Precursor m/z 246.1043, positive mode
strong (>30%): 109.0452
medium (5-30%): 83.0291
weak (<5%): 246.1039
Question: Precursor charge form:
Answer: [M+H]+
Question: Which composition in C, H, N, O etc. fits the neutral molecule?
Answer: C13H12FN3O
Question: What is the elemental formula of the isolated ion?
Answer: C13H13FN3O+
Question: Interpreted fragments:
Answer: 109.0452 C7H6F+
Question: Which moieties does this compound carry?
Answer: nitrile, benzene ring, aryl fluoride
Question: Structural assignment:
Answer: CCc1nc(C#N)c(NCc2ccc(F)cc2)o1
Question: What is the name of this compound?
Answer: 2-ethyl-5-{[(4-fluorophenyl)methyl]amino}-1,3-oxazole-4-carbonitrile
Question: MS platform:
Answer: Bruker timsTOF Pro 2
Question: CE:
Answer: stepped 20/40/60 eV
Question: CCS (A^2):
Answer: 160.6
